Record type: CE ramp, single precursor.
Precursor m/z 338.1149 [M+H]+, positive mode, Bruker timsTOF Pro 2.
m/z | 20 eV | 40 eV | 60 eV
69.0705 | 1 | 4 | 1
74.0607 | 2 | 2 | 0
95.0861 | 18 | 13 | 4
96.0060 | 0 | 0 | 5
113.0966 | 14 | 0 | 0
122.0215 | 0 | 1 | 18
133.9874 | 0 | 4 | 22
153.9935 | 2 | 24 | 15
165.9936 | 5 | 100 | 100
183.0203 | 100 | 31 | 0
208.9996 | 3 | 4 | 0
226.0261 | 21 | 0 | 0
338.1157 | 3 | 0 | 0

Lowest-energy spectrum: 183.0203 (C5H6F3N2S+) on top. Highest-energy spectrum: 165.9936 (C5H3F3NS+) on top.
FORMULA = C13H18F3N3O2S
SMILES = C(NC(=O)NC1CCOC(C)(C)C1)c1nc(C(F)(F)F)cs1
